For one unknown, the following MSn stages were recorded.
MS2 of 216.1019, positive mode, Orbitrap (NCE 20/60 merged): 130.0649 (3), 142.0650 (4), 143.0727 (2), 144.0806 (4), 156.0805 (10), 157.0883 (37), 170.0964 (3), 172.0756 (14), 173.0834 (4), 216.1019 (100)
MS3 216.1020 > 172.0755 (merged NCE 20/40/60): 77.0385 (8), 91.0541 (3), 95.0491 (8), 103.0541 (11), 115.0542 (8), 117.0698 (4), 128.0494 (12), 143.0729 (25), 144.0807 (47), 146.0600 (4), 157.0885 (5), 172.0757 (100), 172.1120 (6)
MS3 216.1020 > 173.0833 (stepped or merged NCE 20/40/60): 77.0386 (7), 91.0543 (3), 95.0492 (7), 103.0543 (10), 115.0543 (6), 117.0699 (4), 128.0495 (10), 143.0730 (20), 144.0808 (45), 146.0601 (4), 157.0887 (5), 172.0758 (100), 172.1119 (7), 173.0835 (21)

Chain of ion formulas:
C13H14NO2+ -(C2H4O)-> C11H10NO+
C13H14NO2+ -(C2H3O)-> C11H11NO+
Q: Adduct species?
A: [M+H]+
Q: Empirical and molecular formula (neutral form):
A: C13H13NO2
Q: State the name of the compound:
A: 3-ethyl-2-methylquinoline-4-carboxylic acid
Q: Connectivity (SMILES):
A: CCc1c(C)nc2ccccc2c1C(=O)O
